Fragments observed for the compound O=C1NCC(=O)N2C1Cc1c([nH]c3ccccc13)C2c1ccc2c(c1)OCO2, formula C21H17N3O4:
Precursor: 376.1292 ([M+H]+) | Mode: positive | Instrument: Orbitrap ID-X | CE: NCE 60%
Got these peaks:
> 30 %:
135.0442 [C8H7O2+], 169.0764 [C11H9N2+], 205.0890 [C15H11N+], 262.0867 [C17H12NO2+]
5–30 %:
130.0653 [C9H8N+], 197.0712 [C12H9N2O+], 204.0813 [C15H10N+], 206.0964 [C15H12N+], 232.0764 [C16H10NO+], 233.0840 [C16H11NO+], 274.0873 [C18H12NO2+]
≤ 5 %:
226.0980 [C13H12N3O+]
